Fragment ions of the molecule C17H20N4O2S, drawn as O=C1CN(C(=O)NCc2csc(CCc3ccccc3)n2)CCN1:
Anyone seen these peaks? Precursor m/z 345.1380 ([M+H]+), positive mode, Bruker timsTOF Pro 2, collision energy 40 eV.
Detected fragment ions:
- (70.995 : 8)
- (99.055 : 5) <C4H7N2O+>
- (128.062 : 2)
- (132.081 : 4)
- (161.043 : 4)
- (168.081 : 11)
- (169.088 : 7)
- (187.045 : 3) <C11H9NS+>
- (202.069 : 100) <C12H12NS+>
- (204.066 : 6)
